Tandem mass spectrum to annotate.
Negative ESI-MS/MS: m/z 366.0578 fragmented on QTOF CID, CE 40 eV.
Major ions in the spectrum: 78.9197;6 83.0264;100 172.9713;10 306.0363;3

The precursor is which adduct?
[M-H]-
So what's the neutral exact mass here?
367.0644
Determine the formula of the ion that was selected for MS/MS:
C14H17BrN5O2-
Q: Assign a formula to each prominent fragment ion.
172.9713 C5H6BrN2-; 83.0264 C3H3N2O-; 78.9197 Br-
Identify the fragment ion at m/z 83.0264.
C3H3N2O-
m/z 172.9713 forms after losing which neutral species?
C9H11N3O2
Which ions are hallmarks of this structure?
78.9197 = bromide
Predicted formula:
C14H18BrN5O2
How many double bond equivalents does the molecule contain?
8
Substructures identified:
amide, pyrazole, aryl bromide
Resolved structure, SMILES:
CCc1n[nH]c(C(=O)NC(C)(c2noc(C)n2)C2CC2)c1Br
